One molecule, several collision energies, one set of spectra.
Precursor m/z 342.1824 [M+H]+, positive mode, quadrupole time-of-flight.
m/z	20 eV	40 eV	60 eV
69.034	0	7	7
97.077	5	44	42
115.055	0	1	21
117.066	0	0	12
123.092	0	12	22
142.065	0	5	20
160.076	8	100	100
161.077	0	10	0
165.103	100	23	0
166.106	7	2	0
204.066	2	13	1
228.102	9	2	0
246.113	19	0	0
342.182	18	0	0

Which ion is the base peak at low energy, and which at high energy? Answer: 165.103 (C9H13N2O+) and 160.076 (C10H10NO+), respectively.
Q: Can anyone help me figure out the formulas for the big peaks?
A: 246.113 C14H16NO3+, 204.066 C11H10NO3+, 165.103 C9H13N2O+, 160.076 C10H10NO+, 142.065 C10H8N+, 123.092 C7H11N2+, 115.055 C9H7+, 97.077 C5H9N2+
Q: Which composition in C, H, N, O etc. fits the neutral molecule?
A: C19H23N3O3
Q: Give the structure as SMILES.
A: Cc1cc(C)n(C(C)CC(=O)N2CCc3cccc(C(=O)O)c3C2)n1
